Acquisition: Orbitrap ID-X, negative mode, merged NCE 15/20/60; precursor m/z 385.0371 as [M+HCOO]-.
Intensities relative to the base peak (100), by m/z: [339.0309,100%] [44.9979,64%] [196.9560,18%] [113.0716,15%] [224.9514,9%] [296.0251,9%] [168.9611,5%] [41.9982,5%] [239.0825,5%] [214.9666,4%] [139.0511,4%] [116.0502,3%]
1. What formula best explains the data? C15H14Cl2N2O3
2. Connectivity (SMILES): c1(CC(=O)N2CCCC2C(N)=O)coc2c(Cl)c(Cl)ccc12
